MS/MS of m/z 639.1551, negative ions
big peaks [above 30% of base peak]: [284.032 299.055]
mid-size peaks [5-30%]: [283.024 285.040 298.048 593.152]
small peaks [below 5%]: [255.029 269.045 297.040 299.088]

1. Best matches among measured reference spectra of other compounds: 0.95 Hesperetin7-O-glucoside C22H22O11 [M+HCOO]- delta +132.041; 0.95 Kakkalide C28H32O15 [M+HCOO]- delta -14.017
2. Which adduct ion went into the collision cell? [M+HCOO]-
3. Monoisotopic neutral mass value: 594.1585
4. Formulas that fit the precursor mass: C19H37Cl2N6O7PS (+1.7 ppm), C27H30O15 (-2.6 ppm), C19H37Cl2F4N4O4PS (-2.9 ppm); 449 CHNOPSFCl formulas within 5 ppm
5. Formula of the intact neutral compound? C27H30O15
6. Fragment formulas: 593.152 C27H29O15-, 299.055 C16H11O6-, 285.040 C15H9O6-, 284.032 C15H8O6-, 283.024 C15H7O6-
7. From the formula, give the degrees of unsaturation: 13
8. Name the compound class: Phenylpropanoids and polyketides / Flavonoids
9. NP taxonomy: Shikimates and Phenylpropanoids / Flavonoids
10. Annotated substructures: phenol, alcohol, methoxy, glycoside, benzene ring
11. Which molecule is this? 3'-Methoxyapiin
12. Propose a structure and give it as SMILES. COc1cc(-c2cc(=O)c3c(O)cc(OC4OC(CO)C(O)C(O)C4OC4OCC(O)(CO)C4O)cc3o2)ccc1O
13. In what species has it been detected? Apium graveolens
14. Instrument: Orbitrap ID-X
15. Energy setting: NCE 15/20/60 merged
